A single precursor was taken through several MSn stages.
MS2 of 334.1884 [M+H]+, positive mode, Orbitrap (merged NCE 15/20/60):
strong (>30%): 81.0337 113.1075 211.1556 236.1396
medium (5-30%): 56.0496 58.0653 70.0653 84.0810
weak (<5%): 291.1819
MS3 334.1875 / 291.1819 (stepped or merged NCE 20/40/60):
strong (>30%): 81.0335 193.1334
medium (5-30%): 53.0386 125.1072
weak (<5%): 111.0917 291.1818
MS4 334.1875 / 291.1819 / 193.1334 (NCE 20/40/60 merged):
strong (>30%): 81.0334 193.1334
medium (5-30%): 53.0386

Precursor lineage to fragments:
C16H24N5O3+, minus CHNO gives C15H23N4O2+
{"formula": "C16H23N5O3", "smiles": "CCc1noc(C(C)N2CCN(C(=O)NCc3ccco3)CC2)n1"}
